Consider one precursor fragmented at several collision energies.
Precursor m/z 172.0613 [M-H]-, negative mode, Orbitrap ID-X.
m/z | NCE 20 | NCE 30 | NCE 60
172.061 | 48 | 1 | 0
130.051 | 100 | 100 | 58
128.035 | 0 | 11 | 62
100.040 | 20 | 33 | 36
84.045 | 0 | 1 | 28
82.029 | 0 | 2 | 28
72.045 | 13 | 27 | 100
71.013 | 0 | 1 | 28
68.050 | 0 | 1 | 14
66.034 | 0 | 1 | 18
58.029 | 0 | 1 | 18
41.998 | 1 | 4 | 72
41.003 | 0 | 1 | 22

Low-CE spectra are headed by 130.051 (C5H8NO3-); high-CE spectra are headed by 72.045 (C3H6NO-).
1. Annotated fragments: 130.051 C5H8NO3-, 128.035 C5H6NO3-, 100.040 C4H6NO2-, 84.045 C4H6NO-, 82.029 C4H4NO-, 72.045 C3H6NO-, 71.013 C3H3O2-, 68.050 C4H6N-
2. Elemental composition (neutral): C7H11NO4
3. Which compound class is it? Amino acids, peptides, and analogues
4. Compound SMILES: CC(=O)N1CC(O)CC1C(=O)O
